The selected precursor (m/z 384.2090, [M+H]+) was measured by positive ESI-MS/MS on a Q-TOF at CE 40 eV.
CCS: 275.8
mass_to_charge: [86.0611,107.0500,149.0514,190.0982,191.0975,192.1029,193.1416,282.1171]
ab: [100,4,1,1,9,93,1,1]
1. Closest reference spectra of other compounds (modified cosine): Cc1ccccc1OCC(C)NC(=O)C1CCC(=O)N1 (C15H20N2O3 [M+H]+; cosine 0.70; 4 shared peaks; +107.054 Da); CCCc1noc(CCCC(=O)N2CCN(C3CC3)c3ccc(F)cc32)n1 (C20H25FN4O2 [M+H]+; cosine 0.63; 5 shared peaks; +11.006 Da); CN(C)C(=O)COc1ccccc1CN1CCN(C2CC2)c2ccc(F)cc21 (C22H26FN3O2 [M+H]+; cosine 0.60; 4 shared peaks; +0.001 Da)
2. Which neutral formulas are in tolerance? C24H30ClNO (+0.3 ppm), C22H26FN3O2 (+2.1 ppm), C17H27ClFN7 (+4.4 ppm), C20H25F4N3 (+8.5 ppm), C14H27F2N5O5 (+9.7 ppm); 54 CHNOPSFCl formulas within 10 ppm
3. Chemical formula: C22H26FN3O2
4. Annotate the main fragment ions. 192.1029 C11H14NO2+; 191.0975 C11H12FN2+; 86.0611 C4H8NO+
5. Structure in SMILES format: CCNC(=O)COc1ccc(CN2CCN(C3CC3)c3ccc(F)cc32)cc1
